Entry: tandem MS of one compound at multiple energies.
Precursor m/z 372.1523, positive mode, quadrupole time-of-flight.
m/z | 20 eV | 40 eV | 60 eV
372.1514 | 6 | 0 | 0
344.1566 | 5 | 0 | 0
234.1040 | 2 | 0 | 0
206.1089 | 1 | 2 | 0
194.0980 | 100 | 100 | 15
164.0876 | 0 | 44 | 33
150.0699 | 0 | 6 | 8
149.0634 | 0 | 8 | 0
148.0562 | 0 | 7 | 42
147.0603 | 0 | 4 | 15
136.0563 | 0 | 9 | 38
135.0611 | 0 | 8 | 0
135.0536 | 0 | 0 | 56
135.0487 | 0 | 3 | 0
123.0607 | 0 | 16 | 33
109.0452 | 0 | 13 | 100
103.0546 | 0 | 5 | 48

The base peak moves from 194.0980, C11H13FNO+, at the lowest energy to 109.0452, C7H6F+, at the highest.
Adduct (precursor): [M+H]+
Peak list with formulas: 194.0980 C11H13FNO+, 164.0876 C10H11FN+, 148.0562 C9H7FN+, 147.0603 C10H8F+, 123.0607 C8H8F+, 109.0452 C7H6F+, 103.0546 C8H7+
Which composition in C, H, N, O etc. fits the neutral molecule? C20H19F2N3O2
Identify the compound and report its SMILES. C1CN(Cc2nc(-c3ccc(C)c(F)c3)no2)CC(c2ccc(F)cc2)O1
